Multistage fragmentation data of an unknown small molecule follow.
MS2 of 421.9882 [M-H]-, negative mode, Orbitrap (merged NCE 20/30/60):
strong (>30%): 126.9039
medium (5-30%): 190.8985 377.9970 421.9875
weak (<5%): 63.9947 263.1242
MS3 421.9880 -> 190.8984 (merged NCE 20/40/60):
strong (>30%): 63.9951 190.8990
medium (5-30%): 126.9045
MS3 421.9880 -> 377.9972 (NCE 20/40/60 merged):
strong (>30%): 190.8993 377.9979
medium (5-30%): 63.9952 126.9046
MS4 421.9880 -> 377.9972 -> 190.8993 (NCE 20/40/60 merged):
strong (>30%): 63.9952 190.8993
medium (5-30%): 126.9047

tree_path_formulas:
C17H13INO4- -(CO2)-> C16H13INO2-
Q: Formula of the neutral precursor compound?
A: C17H14INO4
Q: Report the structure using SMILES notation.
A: CC(C)c1cc2oc(=O)c(I)c(O)c2c(=O)n1-c1ccccc1
